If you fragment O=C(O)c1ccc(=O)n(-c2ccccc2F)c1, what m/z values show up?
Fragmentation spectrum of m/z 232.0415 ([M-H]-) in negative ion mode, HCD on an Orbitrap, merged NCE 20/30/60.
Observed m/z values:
over 30% at m/z 140.0501 [C10H6N-] / 160.0562 [C10H7FN-] / 168.0451 [C11H6NO-].
5 to 30% at m/z 118.0293 / 134.0405 / 142.0290 / 188.0514 [C11H7FNO-] / 232.0411 [C12H7FNO3-].
up to 5% at m/z 41.0028 / 44.9977 [CHO2-] / 49.0079 / 158.0404 [C10H5FN-].
